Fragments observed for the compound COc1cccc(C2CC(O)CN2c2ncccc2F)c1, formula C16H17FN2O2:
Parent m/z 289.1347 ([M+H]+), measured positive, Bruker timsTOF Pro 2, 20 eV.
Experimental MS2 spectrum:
113.0512 383 C5H6FN2+
137.0512 21 C7H6FN2+
144.0573 103 C10H8O+
155.0618 999 C7H8FN2O+
159.0807 579 C11H11O+
181.0774 55 C9H10FN2O+
271.1243 293 C16H16FN2O+
289.1352 640 C16H18FN2O2+
